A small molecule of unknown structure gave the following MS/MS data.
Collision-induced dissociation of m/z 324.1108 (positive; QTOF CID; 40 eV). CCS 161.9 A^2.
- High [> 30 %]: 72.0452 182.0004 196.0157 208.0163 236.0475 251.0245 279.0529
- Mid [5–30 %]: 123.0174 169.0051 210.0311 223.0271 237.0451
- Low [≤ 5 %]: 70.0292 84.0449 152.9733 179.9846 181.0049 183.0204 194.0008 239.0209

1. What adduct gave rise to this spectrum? [M+H]+
2. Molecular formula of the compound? C11H16F3N5OS
3. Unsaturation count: 5
4. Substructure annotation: aniline nitrogen, urea, trifluoromethyl
5. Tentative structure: CN(C)C(=O)N1CCCN(c2nnc(C(F)(F)F)s2)CC1
6. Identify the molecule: N,N-dimethyl-4-[5-(trifluoromethyl)-1,3,4-thiadiazol-2-yl]-1,4-diazepane-1-carboxamide
